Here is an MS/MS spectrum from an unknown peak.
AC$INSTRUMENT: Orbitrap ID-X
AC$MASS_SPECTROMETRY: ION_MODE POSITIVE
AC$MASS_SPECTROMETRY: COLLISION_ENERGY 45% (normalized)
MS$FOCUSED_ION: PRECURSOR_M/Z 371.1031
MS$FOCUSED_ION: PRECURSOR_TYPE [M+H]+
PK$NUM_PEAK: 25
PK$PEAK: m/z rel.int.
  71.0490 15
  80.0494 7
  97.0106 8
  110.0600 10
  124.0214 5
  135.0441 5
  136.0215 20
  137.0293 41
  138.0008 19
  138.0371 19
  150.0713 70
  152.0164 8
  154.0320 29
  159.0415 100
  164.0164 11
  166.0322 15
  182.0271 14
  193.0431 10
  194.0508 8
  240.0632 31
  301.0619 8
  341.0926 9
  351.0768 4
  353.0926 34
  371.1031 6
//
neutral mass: 370.0963
fragments: 353.0926 C17H16F3N2OS+; 159.0415 C8H6F3+; 154.0320 C7H8NOS+; 150.0713 C9H9FN+; 138.0371 C7H8NS+; 138.0008 C6H4NOS+; 137.0293 C7H7NS+; 136.0215 C7H6NS+
neutral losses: H2O (water) to 353.0926
formula: C17H17F3N2O2S
groups: amide; benzene ring; thiazole; trifluoromethyl
smiles: CN(Cc1ccccc1C(F)(F)F)C(=O)c1cnc(C2CCCO2)s1
